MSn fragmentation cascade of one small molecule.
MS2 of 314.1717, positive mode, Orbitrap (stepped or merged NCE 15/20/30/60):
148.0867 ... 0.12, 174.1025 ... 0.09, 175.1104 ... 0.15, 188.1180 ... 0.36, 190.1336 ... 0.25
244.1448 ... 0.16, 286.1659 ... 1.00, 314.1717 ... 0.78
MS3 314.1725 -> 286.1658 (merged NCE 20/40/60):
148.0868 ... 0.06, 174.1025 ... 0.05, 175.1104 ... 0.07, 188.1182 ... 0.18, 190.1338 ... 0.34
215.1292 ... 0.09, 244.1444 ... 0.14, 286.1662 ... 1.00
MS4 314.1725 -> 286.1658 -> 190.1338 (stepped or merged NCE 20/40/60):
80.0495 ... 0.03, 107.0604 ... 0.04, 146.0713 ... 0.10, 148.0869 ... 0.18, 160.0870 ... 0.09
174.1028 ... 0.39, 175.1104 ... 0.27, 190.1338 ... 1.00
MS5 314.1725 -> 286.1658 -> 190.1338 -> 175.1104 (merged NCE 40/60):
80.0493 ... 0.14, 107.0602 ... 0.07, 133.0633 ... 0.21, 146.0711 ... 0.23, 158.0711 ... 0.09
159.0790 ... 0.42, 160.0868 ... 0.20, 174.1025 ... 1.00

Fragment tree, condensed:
C15H20N7O+ -(N2)-> C15H20N5O+ -(C4H4N2O)-> C11H16N3+ -(CH3)-> C10H13N3+
1. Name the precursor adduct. [M+H]+
2. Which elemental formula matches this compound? C15H19N7O
3. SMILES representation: c1(NC(=O)CCn2cnnn2)ccc2c(c1)nc(C(C)C)n2C
